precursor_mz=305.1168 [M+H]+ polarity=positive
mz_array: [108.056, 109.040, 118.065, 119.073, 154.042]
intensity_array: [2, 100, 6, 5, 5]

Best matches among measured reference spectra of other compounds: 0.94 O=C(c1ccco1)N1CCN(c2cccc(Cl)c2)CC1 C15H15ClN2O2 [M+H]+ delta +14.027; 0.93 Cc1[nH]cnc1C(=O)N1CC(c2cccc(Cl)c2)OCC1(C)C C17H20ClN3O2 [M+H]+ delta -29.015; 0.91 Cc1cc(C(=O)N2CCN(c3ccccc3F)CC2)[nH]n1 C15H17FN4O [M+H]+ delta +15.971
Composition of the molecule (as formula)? C15H17ClN4O
Elemental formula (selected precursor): C15H18ClN4O+
Which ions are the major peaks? 154.042 C8H9ClN+, 119.073 C8H9N+, 118.065 C8H8N+, 109.040 C5H5N2O+
RDBE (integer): 9
Predicted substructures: amide; aniline nitrogen; benzene ring; piperazine; pyrazole; aryl chloride
Canonical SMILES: Cc1cc(C(=O)N2CCN(c3cccc(Cl)c3)CC2)[nH]n1
Name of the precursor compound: 1-(3-chlorophenyl)-4-(3-methyl-1H-pyrazole-5-carbonyl)piperazine
Which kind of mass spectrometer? Bruker timsTOF Pro 2
Energy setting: 60 eV
CCS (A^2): 175.6
